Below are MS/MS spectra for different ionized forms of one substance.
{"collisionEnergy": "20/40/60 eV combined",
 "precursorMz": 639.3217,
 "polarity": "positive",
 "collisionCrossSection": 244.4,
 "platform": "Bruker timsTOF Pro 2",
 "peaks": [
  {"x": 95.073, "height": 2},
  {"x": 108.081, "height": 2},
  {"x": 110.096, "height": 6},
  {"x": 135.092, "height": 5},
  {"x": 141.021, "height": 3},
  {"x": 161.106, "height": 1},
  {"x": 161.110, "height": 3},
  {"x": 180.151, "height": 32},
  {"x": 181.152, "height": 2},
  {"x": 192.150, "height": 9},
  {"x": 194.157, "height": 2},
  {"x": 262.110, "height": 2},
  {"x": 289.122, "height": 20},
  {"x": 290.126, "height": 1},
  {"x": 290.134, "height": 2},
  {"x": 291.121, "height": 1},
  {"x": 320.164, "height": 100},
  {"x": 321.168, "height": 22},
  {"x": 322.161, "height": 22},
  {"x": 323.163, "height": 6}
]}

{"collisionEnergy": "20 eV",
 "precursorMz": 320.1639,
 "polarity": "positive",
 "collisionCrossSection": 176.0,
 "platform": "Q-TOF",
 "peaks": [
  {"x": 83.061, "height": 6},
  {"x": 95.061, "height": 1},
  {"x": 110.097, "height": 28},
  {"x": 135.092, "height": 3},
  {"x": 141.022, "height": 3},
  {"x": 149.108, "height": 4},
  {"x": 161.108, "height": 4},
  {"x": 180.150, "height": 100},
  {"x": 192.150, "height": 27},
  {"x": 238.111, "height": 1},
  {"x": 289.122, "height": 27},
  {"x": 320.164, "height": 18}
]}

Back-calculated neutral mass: 319.1572 from 639.3217 as [2M+H]+, 319.1566 from 320.1639 as [M+H]+.
Proposed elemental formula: C16H22ClN5
Assign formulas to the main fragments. from the [M+H]+ precursor, 289.122 C15H18ClN4+; 192.150 C11H18N3+; 180.150 C10H18N3+; 110.097 C7H12N+; 83.061 C4H7N2+
Putative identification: 5-chloro-N-{[(2R,3S)-1-methyl-2-(1-methyl-1H-imidazol-5-yl)piperidin-3-yl]methyl}pyridin-2-amine
Can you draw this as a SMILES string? CN1CCCC(CNc2ccc(Cl)cn2)C1c1cncn1C
